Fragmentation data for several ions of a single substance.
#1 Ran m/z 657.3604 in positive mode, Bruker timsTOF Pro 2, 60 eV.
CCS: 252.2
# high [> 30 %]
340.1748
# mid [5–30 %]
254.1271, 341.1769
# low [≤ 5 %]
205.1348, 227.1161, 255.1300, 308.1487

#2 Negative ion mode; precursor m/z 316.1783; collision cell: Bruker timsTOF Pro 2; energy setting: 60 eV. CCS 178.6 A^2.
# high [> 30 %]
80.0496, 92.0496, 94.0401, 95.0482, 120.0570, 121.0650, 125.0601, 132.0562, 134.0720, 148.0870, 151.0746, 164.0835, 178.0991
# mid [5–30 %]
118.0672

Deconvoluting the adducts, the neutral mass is 317.1856 from 657.3604 as [2M+Na]+, 317.1856 from 316.1783 as [M-H]-.
Elemental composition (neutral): C16H23N5O2. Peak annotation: from the [2M+Na]+ precursor, 340.1748 C16H23N5NaO2+, 308.1487 C15H19N5NaO+, 227.1161 C12H16N2NaO+. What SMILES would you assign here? COCc1n[nH]c(C2CCCCN2C(=O)c2ccc(C)n2C)n1.
